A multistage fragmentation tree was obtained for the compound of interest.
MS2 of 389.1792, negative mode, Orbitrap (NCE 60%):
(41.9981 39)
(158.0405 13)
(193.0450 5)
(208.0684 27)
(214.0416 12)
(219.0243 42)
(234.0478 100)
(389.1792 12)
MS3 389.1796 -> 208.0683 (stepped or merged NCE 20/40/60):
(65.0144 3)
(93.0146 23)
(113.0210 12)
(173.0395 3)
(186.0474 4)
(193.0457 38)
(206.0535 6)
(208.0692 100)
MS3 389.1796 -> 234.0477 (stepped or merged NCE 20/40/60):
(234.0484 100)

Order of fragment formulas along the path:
C20H23F2N4O2- -(C10H15NO2)-> C10H8F2N3-
{"adduct": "[M-H]-", "formula": "C20H24F2N4O2", "smiles": "Cn1nc(-c2ccc(F)cc2F)cc1NC(=O)N1CCCC2(CCOCC2)C1"}
